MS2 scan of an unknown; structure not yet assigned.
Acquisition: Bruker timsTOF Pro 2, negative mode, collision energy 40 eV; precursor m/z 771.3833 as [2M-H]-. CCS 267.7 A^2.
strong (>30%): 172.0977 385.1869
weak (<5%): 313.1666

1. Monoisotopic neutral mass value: 386.1954
2. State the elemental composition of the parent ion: C40H51N8O8-
3. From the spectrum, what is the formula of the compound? C20H26N4O4
4. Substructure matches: carboxylic acid; amide; benzene ring
5. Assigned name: 3-{2-[5-methyl-1-(4-methylphenyl)-1H-1,2,3-triazol-4-yl]-N-(oxan-4-yl)acetamido}propanoic acid
6. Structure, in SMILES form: Cc1ccc(-n2nnc(CC(=O)N(CCC(=O)O)C3CCOCC3)c2C)cc1
